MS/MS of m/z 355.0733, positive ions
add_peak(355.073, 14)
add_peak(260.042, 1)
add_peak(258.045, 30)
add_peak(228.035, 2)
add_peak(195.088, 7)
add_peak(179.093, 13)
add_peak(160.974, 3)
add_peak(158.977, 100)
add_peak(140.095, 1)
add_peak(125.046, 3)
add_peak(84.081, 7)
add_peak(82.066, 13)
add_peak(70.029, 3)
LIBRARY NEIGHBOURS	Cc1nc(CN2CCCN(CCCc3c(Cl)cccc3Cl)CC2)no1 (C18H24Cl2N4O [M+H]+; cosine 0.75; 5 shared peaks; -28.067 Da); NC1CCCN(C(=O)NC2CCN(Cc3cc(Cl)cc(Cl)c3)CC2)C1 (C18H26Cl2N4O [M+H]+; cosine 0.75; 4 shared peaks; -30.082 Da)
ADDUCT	[M+H]+
CANDIDATE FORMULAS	C11H16F6N2S2 (+0.3 ppm), C15H16Cl2N4O2 (+2.8 ppm), C11H19F4O4PS (-5.0 ppm); 145 CHNOPSFCl formulas within 10 ppm
FORMULA	C15H16Cl2N4O2
FRAGMENTS	258.045 C12H14Cl2NO+; 195.088 C8H11N4O2+; 179.093 C8H11N4O+; 158.977 C7H5Cl2+; 125.046 C4H5N4O+; 84.081 C5H10N+; 82.066 C5H8N+
DIAGNOSTIC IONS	84.081 = tetrahydropyridinium (piperidine type)
GROUPS	amide, benzene ring, piperidine, aryl chloride
SMILES	O=C(c1c[nH]nn1)N1CCC(OCc2ccc(Cl)c(Cl)c2)CC1
INSTRUMENT	Bruker timsTOF Pro 2
COLLISION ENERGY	20 eV
CCS	179.0
